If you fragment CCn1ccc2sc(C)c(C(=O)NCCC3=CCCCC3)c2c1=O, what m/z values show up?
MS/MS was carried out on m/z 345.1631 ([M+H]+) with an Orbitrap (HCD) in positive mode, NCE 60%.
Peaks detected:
masses = [67.0540,81.0697,105.0333,109.1010,164.0164,176.0165,191.0272,192.0113,192.0476,210.0220,219.0588,220.0427,238.0532]
heights = [315,32,24,87,188,64,45,100,60,296,64,841,1000]
ion = ["C5H7+","C6H9+","C7H5O+","C8H13+","C8H6NOS+","C9H6NOS+","C9H7N2OS+","C9H6NO2S+","C10H10NOS+","","C11H11N2OS+","C11H10NO2S+",""]
